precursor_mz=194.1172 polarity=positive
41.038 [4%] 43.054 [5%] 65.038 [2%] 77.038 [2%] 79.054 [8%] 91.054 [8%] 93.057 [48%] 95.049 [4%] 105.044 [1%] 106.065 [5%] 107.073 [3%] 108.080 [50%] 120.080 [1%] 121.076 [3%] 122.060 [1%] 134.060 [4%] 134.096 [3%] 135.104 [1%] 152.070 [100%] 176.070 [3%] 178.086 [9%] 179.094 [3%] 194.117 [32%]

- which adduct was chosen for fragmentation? [M+H]+
- Which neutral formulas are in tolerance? C11H15NO2 (-1.8 ppm), C6H16ClN5 (+2.6 ppm)
- What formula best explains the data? C11H15NO2
- What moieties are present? carboxylic acid; aniline nitrogen; benzene ring
- Tentative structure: Cc1c(NC(C)C)cccc1C(=O)O
- Proposed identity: 2-methyl-3-[(propan-2-yl)amino]benzoic acid
- MS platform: Orbitrap ID-X
- CE: stepped or merged NCE 20/30/60
